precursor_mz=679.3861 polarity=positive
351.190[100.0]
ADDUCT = [2M+Na]+
FORMULA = C16H28N2O5
INSTRUMENT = Bruker timsTOF Pro 2
COLLISION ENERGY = 20 eV
CCS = 245.5
